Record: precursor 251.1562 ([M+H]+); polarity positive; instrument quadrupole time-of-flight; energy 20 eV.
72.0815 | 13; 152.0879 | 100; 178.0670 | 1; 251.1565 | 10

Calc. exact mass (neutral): 250.1481
What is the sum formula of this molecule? C14H19FN2O
The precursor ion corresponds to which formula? C14H20FN2O+
Compute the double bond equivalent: 6
Assigned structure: CC(C)C(N)C(=O)N1CCc2c(F)cccc2C1
